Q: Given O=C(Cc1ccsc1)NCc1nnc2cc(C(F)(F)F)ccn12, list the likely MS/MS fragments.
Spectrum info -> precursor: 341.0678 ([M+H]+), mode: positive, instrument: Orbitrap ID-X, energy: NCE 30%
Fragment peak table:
Major [30-100%]: 200.0430 [C8H5F3N3+] 217.0697 [C8H8F3N4+]. Moderate [5-30%]: 97.0105 [C5H5S+] 188.0430 [C7H5F3N3+] 341.0676 [C14H12F3N4OS+].
